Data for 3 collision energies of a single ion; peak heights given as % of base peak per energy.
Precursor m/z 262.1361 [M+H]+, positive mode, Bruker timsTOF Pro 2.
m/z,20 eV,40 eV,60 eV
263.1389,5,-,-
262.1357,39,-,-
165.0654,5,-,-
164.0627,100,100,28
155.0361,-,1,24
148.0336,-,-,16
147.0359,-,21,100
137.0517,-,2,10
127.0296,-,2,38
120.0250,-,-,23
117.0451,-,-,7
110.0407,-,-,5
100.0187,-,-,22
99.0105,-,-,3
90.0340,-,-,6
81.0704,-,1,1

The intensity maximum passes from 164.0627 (C8H7FN3+) at low energy to 147.0359 (C8H4FN2+) at high energy.
Question: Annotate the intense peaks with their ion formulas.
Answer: 164.0627 C8H7FN3+, 147.0359 C8H4FN2+, 127.0296 C8H3N2+
Question: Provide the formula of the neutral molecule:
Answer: C14H16FN3O
Question: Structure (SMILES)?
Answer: OCC1(Nc2ncnc3cccc(F)c23)CCCC1
